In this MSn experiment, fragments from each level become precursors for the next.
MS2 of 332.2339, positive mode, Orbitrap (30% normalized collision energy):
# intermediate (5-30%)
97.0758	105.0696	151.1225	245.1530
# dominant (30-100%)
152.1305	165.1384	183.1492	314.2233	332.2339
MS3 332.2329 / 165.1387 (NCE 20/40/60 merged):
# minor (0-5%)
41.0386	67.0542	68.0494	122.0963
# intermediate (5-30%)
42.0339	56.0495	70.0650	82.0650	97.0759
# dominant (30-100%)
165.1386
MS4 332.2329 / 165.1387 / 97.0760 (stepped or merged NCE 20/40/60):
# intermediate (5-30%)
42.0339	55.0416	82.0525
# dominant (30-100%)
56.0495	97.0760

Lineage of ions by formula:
C19H30N3O2+, minus C9H13NO2 gives C10H17N2+, minus C5H8 gives C5H9N2+
{"adduct": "[M+H]+", "formula": "C19H29N3O2", "smiles": "Cc1ccc(CNC(=O)CN2CCN(CC(O)C3CC3)CC2)cc1"}
